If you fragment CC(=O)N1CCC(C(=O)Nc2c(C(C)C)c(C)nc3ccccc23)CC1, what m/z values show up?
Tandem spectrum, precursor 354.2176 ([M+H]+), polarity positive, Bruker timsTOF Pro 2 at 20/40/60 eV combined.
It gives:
major [over 30%]:
201.140 [C13H17N2+]	354.220 [C21H28N3O2+]
moderate [5 to 30%]:
84.081 [C5H10N+]	112.076 [C6H10NO+]	158.085 [C10H10N2+]	185.108 [C12H13N2+]
minor [up to 5%]:
126.092 [C7H12NO+]	159.089	172.076	203.127
